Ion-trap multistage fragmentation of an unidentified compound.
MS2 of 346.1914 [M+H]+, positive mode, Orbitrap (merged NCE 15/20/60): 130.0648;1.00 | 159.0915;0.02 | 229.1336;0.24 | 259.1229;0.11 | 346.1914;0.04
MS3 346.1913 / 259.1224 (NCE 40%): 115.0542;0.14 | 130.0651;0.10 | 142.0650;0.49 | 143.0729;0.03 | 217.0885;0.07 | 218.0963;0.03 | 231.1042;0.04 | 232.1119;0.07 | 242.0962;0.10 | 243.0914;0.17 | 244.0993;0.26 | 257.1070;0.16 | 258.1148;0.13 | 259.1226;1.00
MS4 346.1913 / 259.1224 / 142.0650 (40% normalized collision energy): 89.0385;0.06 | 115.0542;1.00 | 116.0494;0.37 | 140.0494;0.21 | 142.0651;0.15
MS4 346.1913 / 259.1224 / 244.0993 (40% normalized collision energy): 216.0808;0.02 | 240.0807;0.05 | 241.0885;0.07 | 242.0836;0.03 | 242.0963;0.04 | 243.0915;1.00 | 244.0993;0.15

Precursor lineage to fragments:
C22H24N3O+, minus C4H9NO gives C18H15N2+, minus C8H7N gives C10H8N+
C22H24N3O+, minus C4H9NO gives C18H15N2+, minus CH3 gives C17H12N2+
Question: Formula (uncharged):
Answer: C22H23N3O
Question: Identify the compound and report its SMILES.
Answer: CCCC(=O)N(Cc1cccc2[nH]ccc12)Cc1cccc2[nH]ccc12
